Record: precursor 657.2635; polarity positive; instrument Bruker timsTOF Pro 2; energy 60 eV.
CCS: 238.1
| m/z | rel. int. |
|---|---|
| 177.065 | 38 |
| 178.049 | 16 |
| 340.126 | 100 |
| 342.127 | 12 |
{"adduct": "[2M+Na]+", "formula": "C16H19N3O4", "fragments": "340.126 C16H19N3NaO4+, 177.065 C7H10N2NaO2+", "groups": "amide; alcohol; benzene ring; pyrrolidine", "smiles": "CC(=O)N1CC(O)CC1c1nc(COc2ccccc2C)no1"}
